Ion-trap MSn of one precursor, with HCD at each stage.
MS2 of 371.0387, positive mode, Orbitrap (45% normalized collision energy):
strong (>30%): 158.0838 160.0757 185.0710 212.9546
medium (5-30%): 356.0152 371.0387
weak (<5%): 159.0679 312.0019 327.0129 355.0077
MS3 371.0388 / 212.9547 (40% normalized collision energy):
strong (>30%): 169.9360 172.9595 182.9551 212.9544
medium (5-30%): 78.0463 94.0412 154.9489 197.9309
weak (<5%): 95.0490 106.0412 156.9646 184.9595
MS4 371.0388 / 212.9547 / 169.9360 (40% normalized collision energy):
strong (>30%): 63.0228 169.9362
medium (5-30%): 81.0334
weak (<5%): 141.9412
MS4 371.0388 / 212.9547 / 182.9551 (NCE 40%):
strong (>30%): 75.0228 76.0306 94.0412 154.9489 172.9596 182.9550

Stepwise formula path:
C18H16BrN2O2+, minus C10H10N2 gives C8H6BrO2+, minus C2H3O gives C6H3BrO+
What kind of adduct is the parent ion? [M+H]+
Formula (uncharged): C18H15BrN2O2
Structure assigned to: 5-bromo-2-methoxy-N-(2-methylquinolin-5-yl)benzamide
Give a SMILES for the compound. COc1ccc(Br)cc1C(=O)Nc1cccc2nc(C)ccc12
